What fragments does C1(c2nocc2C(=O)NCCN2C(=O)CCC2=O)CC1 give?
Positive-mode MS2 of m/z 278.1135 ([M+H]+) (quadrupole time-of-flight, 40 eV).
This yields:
peaks:
  68.0143: 29.4
  78.0345: 2.8
  80.0500: 14.8
  96.0086: 7.2
  98.0615: 7.2
  108.0456: 100.0
  125.0717: 13.1
  126.0555: 30.5
  136.0403: 21.2
  143.0824: 5.0
